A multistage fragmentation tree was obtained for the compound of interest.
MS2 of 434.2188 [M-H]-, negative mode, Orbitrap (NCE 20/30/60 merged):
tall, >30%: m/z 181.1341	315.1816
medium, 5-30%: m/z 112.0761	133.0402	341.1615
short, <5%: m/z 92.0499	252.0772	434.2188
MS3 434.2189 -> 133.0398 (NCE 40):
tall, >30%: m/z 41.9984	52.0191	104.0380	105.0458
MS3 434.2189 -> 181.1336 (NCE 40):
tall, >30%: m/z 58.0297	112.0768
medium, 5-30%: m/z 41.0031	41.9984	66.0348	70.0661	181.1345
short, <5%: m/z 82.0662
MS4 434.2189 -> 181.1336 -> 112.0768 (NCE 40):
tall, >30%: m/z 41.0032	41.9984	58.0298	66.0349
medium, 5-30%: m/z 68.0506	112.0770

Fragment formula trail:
C24H28N5O3- -(C17H23N3O2)-> C7H5N2O-
C24H28N5O3- -(C14H11N3O2)-> C10H17N2O- -(C4H7N)-> C6H10NO-
Formula	C24H29N5O3
Smiles	O=C(Nc1ccccc1)Nc1ccc(NC(=O)N2CCCC(C(=O)NCC3CC3)C2)cc1
Name	N3-(CYCLOPROPYLMETHYL)-N1-{4-[(PHENYLCARBAMOYL)AMINO]PHENYL}PIPERIDINE-1,3-DICARBOXAMIDE
